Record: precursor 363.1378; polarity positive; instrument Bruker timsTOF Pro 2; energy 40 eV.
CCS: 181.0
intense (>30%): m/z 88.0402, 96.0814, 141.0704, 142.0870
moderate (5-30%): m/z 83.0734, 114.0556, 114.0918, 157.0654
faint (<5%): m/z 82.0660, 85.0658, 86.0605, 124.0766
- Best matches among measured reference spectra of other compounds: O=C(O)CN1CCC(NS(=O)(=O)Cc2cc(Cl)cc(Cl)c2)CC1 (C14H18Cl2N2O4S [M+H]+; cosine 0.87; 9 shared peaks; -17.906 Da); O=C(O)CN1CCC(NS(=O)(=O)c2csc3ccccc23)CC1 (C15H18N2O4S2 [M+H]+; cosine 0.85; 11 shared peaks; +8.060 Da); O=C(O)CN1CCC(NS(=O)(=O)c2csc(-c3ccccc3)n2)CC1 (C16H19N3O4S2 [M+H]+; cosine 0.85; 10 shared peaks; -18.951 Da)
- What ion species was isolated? [M+H]+
- Monoisotopic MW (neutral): 362.1300
- Which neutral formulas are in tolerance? C18H22N2O4S (+1.4 ppm), C10H26N4O6S2 (+3.2 ppm), C9H21F3N8S2 (+6.2 ppm), C10H19ClN10O3 (-6.9 ppm), C23H22O2S (-9.7 ppm); 103 CHNOPSFCl formulas within 10 ppm
- MolecularFormula: C18H22N2O4S
- Can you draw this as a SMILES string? Cc1ccc2ccccc2c1S(=O)(=O)NC1CCN(CC(=O)O)CC1
- Best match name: 2-[4-(2-methylnaphthalene-1-sulfonamido)piperidin-1-yl]acetic acid
